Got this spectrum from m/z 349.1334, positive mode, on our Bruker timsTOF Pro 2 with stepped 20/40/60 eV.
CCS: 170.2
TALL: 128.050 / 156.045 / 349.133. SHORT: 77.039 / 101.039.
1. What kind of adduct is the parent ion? [M+H]+
2. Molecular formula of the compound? C16H20N4O3S
3. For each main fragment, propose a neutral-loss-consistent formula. 156.045 C10H6NO+, 128.050 C9H6N+
4. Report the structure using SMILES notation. CN(C)S(=O)(=O)N1CCN(C(=O)c2cccc3cccnc23)CC1
5. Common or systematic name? N,N-dimethyl-4-(quinoline-8-carbonyl)piperazine-1-sulfonamide
